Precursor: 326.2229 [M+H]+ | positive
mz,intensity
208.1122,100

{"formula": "C20H27N3O", "fragments": "208.1122 C15H14N+", "smiles": "CCn1c2ccccc2c2cc(CNCCNCC(C)O)ccc21", "name": "1-[(2-{[(9-ethyl-9H-carbazol-3-yl)methyl]amino}ethyl)amino]propan-2-ol", "instrument": "Orbitrap ID-X", "collision_energy": "20% (normalized)"}
